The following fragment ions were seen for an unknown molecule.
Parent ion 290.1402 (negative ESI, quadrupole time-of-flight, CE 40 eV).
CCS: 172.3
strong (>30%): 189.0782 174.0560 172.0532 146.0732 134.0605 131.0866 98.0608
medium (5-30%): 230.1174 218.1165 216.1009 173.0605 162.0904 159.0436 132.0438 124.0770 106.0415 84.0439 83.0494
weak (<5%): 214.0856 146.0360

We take [M-H]-, so the intact neutral weighs 290.1402 + 1.0073 = 291.1475 Da.
Against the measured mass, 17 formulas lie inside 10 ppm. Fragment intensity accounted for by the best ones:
C16H21NO4 +1.4 ppm, 100%
C10H22N5O3P +5.0 ppm, 84%
C9H18FN7O3 +6.7 ppm, 100%
C14H18FN5O -7.1 ppm, 71%
Candidate C16H21NO4 preferred (+1.4 ppm, RDBE 7); candidates such as C9H18FN7O3 achieve the same coverage only with more heteroatom kinds.
My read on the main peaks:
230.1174 C14H16NO2-, loss of C2H4O2
189.0782 C11H11NO2-, loss of C5H9O2
172.0532 C11H8O2-, loss of C5H12NO2
146.0732 C10H10O-, loss of C6H10NO3
134.0605 C8H8NO-, loss of C8H12O3
131.0866 C10H11-, loss of C6H9NO4
98.0608 C5H8NO-, loss of C11H12O3
Fragments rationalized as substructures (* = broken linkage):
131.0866 *c1cc(C2(*)CC2)ccc1C
98.0608 *N(C)C(=O)C1(*)CC1
Spectrum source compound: COc1cc(C2(C(=O)N(C)C(C)C(=O)O)CC2)ccc1C, C16H21NO4.
